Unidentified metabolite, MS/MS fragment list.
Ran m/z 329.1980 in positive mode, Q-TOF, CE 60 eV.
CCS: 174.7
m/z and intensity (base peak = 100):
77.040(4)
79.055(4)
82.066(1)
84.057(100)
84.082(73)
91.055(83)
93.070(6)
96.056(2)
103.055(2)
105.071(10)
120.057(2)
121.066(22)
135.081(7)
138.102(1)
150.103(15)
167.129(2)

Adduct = [M+H]+
Neutral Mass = 328.1899
Precursor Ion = C18H25N4O2+
Fragments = 150.103 C8H12N3+, 121.066 C8H9O+, 91.055 C7H7+, 84.082 C5H10N+, 84.057 C3H6N3+
Diagnostic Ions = 91.055 = benzyl/tropylium, 84.082 = tetrahydropyridinium (piperidine type), 77.040 = phenyl
Formula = C18H24N4O2
Rdbe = 9
Groups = amide, methoxy, benzene ring, piperidine
Smiles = COc1ccccc1CCC(=O)N1CCCCC1c1n[nH]c(C)n1
